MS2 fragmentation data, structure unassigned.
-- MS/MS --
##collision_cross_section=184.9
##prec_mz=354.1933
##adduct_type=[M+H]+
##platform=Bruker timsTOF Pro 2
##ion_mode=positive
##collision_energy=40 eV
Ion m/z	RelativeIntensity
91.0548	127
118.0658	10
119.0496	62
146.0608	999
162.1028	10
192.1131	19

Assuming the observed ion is [M+H]+, M is 354.1933 - 1.0073 = 353.1860 Da.
Taking C19H23N5O2 from the 33 candidates at 10 ppm (+2.4 ppm error, RDBE 11).
Reading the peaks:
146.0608 C9H8NO+, loss of C10H16N4O
119.0496 C8H7O+, loss of C11H17N5O
91.0548 C7H7+, loss of C12H17N5O2; benzyl/tropylium
Assigned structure COc1ccc(CNCC2CCC(c3nc(C4CC4)n[nH]3)O2)cc1C#N; molecular formula C19H23N5O2.
